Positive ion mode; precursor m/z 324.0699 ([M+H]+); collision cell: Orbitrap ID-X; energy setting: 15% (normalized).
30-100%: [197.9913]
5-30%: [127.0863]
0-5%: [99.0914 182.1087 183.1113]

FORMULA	C14H18BrN3O
PRECURSOR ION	C14H19BrN3O+
SMILES	Cc1ccc(NCc2nc(CC(C)C)no2)cc1Br
